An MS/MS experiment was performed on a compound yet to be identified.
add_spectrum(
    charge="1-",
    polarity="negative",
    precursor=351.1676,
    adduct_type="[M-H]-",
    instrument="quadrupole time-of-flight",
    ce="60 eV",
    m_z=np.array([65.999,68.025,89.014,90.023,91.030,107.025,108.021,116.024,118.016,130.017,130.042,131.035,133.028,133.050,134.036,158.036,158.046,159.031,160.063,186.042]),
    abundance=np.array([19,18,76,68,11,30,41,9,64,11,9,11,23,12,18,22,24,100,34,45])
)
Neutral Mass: 352.1760
Precursor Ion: C17H19N8O-
Fragments: 186.042 C8H4N5O-; 160.063 C7H6N5-; 158.046 C7H4N5-; 90.023 C5H2N2-; 89.014 C5HN2-
Formula: C17H20N8O
Rdbe: 12
Groups: urea; pyridine; pyrrolidine; pyrazole
Smiles: Cn1cc(CC2CCN(C(=O)Nc3ccc(-n4nccn4)nc3)C2)cn1
Name: 3-[(1-methyl-1H-pyrazol-4-yl)methyl]-N-[6-(2H-1,2,3-triazol-2-yl)pyridin-3-yl]pyrrolidine-1-carboxamide
